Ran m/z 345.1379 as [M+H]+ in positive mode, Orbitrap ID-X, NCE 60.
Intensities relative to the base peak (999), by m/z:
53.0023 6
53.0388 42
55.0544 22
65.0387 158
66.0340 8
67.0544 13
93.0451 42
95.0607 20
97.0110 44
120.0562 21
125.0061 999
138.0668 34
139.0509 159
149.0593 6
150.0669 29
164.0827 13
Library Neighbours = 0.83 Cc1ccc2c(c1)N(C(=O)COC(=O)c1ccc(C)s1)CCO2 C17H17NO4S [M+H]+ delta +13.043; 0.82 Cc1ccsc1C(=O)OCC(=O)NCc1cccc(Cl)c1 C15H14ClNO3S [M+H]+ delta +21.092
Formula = C17H20N4O2S
Smiles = c1cc(C)sc1C(=O)N1CC(C(C)NC(=O)c2ccc(C)nn2)C1
